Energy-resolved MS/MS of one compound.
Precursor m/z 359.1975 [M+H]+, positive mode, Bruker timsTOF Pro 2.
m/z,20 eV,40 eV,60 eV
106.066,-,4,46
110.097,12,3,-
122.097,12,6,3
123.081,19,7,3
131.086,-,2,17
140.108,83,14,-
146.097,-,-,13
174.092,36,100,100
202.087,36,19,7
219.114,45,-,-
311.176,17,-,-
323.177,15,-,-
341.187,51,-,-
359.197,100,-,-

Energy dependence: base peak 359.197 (C20H27N2O4+) at low CE -> 174.092 (C11H12NO+) at high CE.
Neutral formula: C20H26N2O4. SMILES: O=C(Cc1ccc(N2CCCC2=O)cc1)NC1CC(O)C12CCOCC2. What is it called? N-[(1R,3R)-3-hydroxy-7-oxaspiro[3.5]nonan-1-yl]-2-[4-(2-oxopyrrolidin-1-yl)phenyl]acetamide.
